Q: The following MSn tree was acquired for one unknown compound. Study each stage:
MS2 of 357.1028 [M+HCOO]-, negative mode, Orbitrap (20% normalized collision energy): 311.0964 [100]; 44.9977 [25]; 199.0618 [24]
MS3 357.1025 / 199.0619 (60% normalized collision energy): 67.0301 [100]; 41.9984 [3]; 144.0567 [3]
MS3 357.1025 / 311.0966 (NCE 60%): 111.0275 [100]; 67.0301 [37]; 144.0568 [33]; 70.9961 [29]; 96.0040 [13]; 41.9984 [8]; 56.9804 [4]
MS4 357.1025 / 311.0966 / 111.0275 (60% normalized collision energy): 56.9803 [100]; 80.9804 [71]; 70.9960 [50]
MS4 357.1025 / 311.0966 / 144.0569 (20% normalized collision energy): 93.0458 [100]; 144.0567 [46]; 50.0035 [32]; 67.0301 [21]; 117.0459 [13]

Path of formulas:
C17H17N4O3S-, minus C7H10O2S gives C10H7N4O-
C17H17N4O3S-, minus CH2O2 gives C16H15N4OS-, minus C10H8N4O gives C6H7S-
C17H17N4O3S-, minus CH2O2 gives C16H15N4OS-, minus C8H9NOS gives C8H6N3-
Formula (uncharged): C16H16N4OS
Which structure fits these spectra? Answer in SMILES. Cc1cc(C(=O)NCc2ccc(-n3ccnc3)nc2)sc1C
